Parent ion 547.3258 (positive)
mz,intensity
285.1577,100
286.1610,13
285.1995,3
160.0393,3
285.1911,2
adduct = [2M+Na]+
formula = C15H22N2O2
precursor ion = C30H44N4NaO4+
fragments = 285.1577 C15H22N2NaO2+
smiles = Cc1cccc(C(=O)NCC(O)C2CCCCC2)n1
instrument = Bruker timsTOF Pro 2
collision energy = 60 eV
ccs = 242.7
